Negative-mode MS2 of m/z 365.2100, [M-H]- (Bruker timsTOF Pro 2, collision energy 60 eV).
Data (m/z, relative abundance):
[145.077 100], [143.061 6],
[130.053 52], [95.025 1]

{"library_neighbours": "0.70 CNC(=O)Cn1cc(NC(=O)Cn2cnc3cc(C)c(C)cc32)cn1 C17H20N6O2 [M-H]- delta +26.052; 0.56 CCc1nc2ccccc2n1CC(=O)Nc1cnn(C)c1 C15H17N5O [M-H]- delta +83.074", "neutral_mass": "366.2168", "formula": "C20H26N6O", "precursor_ion": "C20H25N6O-", "fragments": "145.077 C9H9N2-, 143.061 C9H7N2-, 130.053 C8H6N2-", "smiles": "CCc1nc2ccccc2n1C1CCN(C(=O)Nc2cn(C)nc2C)CC1"}
